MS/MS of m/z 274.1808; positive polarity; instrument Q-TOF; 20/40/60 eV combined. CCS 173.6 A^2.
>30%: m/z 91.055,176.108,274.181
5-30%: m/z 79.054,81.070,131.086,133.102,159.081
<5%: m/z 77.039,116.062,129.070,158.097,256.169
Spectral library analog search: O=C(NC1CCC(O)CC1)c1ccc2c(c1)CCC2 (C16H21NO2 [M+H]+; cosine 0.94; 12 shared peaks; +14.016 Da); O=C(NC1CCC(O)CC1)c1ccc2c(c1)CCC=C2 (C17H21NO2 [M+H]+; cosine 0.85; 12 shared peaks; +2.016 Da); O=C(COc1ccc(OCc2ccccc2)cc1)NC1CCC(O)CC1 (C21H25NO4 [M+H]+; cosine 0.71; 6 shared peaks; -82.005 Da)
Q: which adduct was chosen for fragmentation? [M+H]+
Q: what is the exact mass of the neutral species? 273.1729
Assigned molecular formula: C17H23NO2
Diagnostic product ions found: 91.055 = benzyl/tropylium, 77.039 = phenyl
Structure, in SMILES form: O=C(NC1CCC(O)CC1)c1ccc2c(c1)CCCC2
Can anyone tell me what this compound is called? N-(4-hydroxycyclohexyl)-5,6,7,8-tetrahydronaphthalene-2-carboxamide
